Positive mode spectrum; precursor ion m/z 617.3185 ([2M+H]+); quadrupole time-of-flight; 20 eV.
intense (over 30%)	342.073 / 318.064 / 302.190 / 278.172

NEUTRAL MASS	308.1558
FORMULA	C16H24N2O2S
RDBE	6
